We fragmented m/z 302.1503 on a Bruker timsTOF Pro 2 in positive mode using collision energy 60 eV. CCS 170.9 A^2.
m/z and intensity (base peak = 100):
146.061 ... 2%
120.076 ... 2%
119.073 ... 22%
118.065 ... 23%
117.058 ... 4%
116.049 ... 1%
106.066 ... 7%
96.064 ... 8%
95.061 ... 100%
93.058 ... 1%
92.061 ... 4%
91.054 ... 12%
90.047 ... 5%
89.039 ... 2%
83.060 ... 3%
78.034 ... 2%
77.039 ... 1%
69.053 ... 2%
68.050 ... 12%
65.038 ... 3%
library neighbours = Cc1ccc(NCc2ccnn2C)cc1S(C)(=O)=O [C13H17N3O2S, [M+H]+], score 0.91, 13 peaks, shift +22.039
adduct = [M+H]+
formula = C16H19N3O3
fragments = 119.073 C8H9N+, 118.065 C8H8N+, 106.066 C7H8N+, 95.061 C5H7N2+, 91.054 C7H7+
diagnostic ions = 91.054 = benzyl/tropylium
smiles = C(C(=O)Nc1ccc(CC(C)C(=O)O)cc1)n1cc(C)cn1
